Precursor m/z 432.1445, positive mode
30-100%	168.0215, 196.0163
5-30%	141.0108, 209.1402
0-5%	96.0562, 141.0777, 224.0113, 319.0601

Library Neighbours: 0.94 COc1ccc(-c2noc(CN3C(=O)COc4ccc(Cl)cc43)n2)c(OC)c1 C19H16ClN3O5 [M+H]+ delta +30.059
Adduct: [M+H]+
Candidate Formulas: C17H31ClFNO4S2 (+1.2 ppm), C13H27ClF4N3O4P (+1.9 ppm), C20H22ClN5O4 (+2.8 ppm), C14H25Cl2F2N7O2 (-9.9 ppm); 193 CHNOPSFCl formulas within 10 ppm
Formula: C20H22ClN5O4
Precursor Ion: C20H23ClN5O4+
Fragments: 224.0113 C10H7ClNO3+; 209.1402 C10H17N4O+; 196.0163 C9H7ClNO2+; 168.0215 C8H7ClNO+; 141.0108 C7H6ClO+
Groups: amide, lactam, benzene ring, pyrazole, aryl chloride
Smiles: O=C(CN1C(=O)COc2ccc(Cl)cc21)Nc1cnn(CC(=O)NC2CCCC2)c1
Instrument: Bruker timsTOF Pro 2
Collision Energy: 40 eV
Ccs: 217.2
